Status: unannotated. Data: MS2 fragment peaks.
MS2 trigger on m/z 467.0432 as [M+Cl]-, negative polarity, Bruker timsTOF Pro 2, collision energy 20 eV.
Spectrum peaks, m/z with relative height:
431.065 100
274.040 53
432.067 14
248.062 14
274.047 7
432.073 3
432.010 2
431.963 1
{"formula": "C20H18Cl2N4O3", "smiles": "COc1ccc(Cl)cc1NC(=O)CN(C)C(=O)c1cnn(-c2cccc(Cl)c2)c1"}
